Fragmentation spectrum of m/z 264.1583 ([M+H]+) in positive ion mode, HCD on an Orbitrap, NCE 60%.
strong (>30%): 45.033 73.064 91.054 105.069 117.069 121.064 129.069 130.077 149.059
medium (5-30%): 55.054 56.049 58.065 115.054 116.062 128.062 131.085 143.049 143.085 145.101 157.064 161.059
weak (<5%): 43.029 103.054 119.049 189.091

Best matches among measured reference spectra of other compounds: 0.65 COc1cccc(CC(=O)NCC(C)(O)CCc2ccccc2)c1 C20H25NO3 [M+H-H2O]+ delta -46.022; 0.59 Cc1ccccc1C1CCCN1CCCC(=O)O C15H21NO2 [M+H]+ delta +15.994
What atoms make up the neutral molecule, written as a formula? C15H21NO3
What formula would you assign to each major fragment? 149.059 C9H9O2+, 73.064 C4H9O+, 45.033 C2H5O+
Fingerprint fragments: 91.054 = benzyl/tropylium
Q: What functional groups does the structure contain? ester; methoxy; secondary amine; benzene ring; piperidine
Give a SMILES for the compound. C(=O)(OC)c1ccc(C2CC(OCC)CCN2)cc1
